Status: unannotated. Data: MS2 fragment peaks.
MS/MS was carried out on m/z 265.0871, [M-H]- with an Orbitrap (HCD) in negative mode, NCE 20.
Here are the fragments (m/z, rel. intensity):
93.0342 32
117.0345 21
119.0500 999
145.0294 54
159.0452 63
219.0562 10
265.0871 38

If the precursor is [M-H]-, then M = 265.0871 + 1.0073 = 266.0944 Da.
5 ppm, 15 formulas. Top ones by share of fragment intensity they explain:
C17H14O3 +0.3 ppm, 99%
C12H15ClN4O +3.5 ppm, 100%
C11H15N4O2P +4.2 ppm, 100%
Result: C17H14O3 (+0.3 ppm, RDBE 11). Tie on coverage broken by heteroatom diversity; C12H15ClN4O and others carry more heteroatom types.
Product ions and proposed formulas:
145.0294 C9H5O2-, loss of C8H8O
119.0500 C8H7O-, loss of C9H6O2
93.0342 C6H5O-, loss of C11H8O2
Record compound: 2-HBA [C17H14O3] O=C(C=Cc1ccccc1O)C=Cc1ccccc1O
Compound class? Cinnamic acids and derivatives / Hydroxycinnamic acids and derivatives
